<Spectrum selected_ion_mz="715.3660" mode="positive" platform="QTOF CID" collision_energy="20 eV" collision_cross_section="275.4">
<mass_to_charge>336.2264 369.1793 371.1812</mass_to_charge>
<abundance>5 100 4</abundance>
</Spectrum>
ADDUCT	[2M+Na]+
FORMULA	C19H26N2O4
FRAGMENTS	369.1793 C19H26N2NaO4+
